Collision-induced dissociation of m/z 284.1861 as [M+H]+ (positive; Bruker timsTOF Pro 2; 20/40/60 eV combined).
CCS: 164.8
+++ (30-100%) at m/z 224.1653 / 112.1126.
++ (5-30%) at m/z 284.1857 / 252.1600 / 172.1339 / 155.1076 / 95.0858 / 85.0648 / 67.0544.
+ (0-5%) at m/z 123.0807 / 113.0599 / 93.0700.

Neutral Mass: 283.1784
Formula: C15H25NO4
Rdbe: 4
Smiles: COC(=O)C1(NC(=O)C2CCOCC2)CCCCCC1
